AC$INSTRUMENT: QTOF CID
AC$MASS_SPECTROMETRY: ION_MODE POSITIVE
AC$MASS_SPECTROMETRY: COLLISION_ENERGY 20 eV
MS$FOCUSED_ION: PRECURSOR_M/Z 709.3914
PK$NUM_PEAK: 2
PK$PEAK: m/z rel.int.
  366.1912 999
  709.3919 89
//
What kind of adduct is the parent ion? [2M+Na]+
Empirical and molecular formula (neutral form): C18H25N5O2
What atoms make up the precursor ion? C36H50N10NaO4+
Identify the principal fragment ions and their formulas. 366.1912 C18H25N5NaO2+
